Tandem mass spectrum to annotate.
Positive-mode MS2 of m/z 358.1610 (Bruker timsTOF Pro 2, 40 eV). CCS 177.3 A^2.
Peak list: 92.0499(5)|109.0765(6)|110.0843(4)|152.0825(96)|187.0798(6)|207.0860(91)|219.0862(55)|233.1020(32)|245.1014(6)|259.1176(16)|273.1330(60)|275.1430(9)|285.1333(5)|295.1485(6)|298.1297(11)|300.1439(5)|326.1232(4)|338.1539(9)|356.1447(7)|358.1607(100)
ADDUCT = [M+H]+
FORMULA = C14H18F3N7O
SMILES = CN(C)c1cc(C(F)(F)F)nc(N2CCCC(c3nc(=O)[nH][nH]3)C2)n1
